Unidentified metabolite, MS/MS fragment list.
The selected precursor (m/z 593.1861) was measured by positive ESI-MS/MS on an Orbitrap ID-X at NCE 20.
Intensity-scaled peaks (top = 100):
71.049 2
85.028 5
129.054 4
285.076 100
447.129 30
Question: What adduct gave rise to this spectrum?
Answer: [M+H]+
Question: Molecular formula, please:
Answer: C28H32O14
Question: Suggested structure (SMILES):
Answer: COc1ccc(-c2coc3cc(OC4OC(COC5OC(C)C(O)C(O)C5O)C(O)C(O)C4O)cc(O)c3c2=O)cc1
